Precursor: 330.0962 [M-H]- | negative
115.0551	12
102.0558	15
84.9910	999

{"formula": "C15H16F3NO4", "smiles": "O=C(O)CCCNC(=O)C1CC1c1ccccc1OC(F)(F)F", "instrument": "Bruker timsTOF Pro 2", "collision_energy": "60 eV", "ccs": "174.0"}
